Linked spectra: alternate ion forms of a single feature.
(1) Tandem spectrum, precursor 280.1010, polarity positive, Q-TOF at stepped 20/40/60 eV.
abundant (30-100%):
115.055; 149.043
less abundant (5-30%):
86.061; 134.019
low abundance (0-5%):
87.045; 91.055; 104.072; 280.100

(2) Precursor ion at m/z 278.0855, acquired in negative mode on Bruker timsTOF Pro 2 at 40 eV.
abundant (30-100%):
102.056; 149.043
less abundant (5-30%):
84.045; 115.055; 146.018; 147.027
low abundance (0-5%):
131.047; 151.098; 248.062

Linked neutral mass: 279.0937 from 280.1010 as [M+H]+; 279.0928 from 278.0855 as [M-H]-
Formula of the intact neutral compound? C14H17NO3S. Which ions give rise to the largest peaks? from the [M+H]+ precursor, 149.043 C9H9S+; 134.019 C8H6S+; 115.055 C9H7+; 104.072 C4H10NO2+; 86.061 C4H8NO+. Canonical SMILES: O=C(O)CCCNC(=O)C1SCCc2ccccc21.
